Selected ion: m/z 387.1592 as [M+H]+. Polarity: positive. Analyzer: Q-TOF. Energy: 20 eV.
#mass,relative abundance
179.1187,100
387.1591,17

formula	C20H23ClN4O2
fragments	179.1187 C10H15N2O+
smiles	c1cc2[nH]cc(CC(=O)NC3CCCc4cn(CCOC)nc43)c2cc1Cl
